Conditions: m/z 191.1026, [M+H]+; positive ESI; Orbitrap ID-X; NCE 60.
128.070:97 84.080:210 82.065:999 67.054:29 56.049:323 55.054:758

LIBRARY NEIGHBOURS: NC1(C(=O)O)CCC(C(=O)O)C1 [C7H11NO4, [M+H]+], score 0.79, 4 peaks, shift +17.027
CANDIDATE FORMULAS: C7H14N2O4 (-0.2 ppm)
FORMULA: C7H14N2O4
FRAGMENTS: 128.070 C6H10NO2+; 84.080 C5H10N+; 82.065 C5H8N+; 56.049 C3H6N+; 55.054 C4H7+
CLASS: Organic acids and derivatives > Carboxylic acids and derivatives
NAME: 2,6-Diaminopimelic acid
SMILES: NC(CCCC(N)C(=O)O)C(=O)O
MAIN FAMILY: Streptomycetaceae
